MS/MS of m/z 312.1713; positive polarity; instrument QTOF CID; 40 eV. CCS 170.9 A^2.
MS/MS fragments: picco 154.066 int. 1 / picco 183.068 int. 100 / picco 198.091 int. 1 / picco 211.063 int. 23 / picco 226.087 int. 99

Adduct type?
[M+H]+
Proposed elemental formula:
C18H21N3O2
Functional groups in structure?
amide; methoxy; primary amine; aniline nitrogen; benzene ring; pyrrolidine
Which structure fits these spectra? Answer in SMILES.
c1(Nc2ccccc2C(=O)N2CCC(N)C2)cccc(OC)c1
